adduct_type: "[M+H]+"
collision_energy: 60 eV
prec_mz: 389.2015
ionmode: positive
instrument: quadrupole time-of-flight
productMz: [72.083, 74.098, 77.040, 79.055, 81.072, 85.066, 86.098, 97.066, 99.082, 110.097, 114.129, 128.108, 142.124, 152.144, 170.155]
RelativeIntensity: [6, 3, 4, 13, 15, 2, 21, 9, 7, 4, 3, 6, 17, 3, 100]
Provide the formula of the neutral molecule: C20H28N4O2S. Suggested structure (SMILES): CCCN(Cc1nnc(C(=O)Nc2ccc(C)cc2)s1)CC1CCCCO1.
